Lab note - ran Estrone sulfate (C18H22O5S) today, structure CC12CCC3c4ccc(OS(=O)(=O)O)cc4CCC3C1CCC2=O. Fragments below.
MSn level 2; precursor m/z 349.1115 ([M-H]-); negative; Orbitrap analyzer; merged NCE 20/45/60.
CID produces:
strong (>30%): 269.154 [C18H21O2-] 349.110 [C18H21O5S-]
medium (5-30%): 79.957 [O3S-] 80.965 [HO3S-] 145.065 [C10H9O-]
